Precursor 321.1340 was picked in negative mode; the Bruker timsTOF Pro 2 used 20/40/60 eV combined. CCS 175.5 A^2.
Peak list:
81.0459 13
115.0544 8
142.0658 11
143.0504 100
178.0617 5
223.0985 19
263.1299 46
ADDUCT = [M-H]-
CANDIDATE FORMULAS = C18H26OS2 (-3.8 ppm), C18H18N4O2 (-5.3 ppm), C13H24ClFN4S (+5.8 ppm), C15H19FN4O3 (-8.8 ppm); 39 CHNOPSFCl formulas within 10 ppm
FORMULA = C18H18N4O2
PRECURSOR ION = C18H17N4O2-
RDBE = 12
NAME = N-[(4-cyclopropyl-4H-1,2,4-triazol-3-yl)methyl]-2-(naphthalen-2-yloxy)acetamide
SMILES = C(NC(=O)COc1ccc2ccccc2c1)c1nncn1C1CC1
